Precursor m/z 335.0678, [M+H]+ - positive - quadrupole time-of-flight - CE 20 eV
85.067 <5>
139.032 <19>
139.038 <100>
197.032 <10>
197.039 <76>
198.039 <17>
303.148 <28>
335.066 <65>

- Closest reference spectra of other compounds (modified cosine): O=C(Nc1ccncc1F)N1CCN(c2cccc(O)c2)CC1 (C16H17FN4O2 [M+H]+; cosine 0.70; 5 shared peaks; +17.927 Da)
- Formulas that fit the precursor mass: C21H9F3O (-0.1 ppm), C13H13F3N2O3S (+1.9 ppm), C11H20Cl2O7 (+5.7 ppm), C15H20ClFOS2 (-6.9 ppm); 107 CHNOPSFCl formulas within 10 ppm
- Formula: C13H13F3N2O3S
- In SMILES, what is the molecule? CC(Cc1nc(-c2ccc(S(C)(=O)=O)cc2)no1)C(F)(F)F
